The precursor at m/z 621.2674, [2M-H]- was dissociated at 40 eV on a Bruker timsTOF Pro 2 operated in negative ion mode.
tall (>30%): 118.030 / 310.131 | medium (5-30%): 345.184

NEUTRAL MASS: 311.1382
FORMULA: C16H17N5O2
FRAGMENTS: 310.131 C16H16N5O2-, 118.030 C7H4NO-
RDBE: 11
SMILES: N#Cc1ccccc1OCC(=O)N1CCCCC1c1nc[nH]n1
NAME: 2-{2-oxo-2-[2-(1H-1,2,4-triazol-3-yl)piperidin-1-yl]ethoxy}benzonitrile
